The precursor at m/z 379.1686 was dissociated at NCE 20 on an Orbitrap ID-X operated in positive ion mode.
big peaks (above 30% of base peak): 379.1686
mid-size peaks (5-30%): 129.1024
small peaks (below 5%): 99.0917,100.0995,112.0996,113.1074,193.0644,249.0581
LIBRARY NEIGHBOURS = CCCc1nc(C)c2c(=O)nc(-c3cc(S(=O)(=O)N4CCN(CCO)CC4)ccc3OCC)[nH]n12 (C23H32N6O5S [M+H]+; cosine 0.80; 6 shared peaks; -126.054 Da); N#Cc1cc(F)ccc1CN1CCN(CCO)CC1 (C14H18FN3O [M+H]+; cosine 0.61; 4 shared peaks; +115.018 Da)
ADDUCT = [M+H]+
CANDIDATE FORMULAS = C19H26N2O4S (0.0 ppm), C12H23FN8O3S (+4.1 ppm), C20H27O5P (+4.5 ppm); 53 CHNOPSFCl formulas within 5 ppm
FORMULA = C19H26N2O4S
FRAGMENTS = 129.1024 C6H13N2O+, 112.0996 C6H12N2+, 99.0917 C5H11N2+
SMILES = CCCOc1ccc2cc(S(=O)(=O)N3CCN(CCO)CC3)ccc2c1
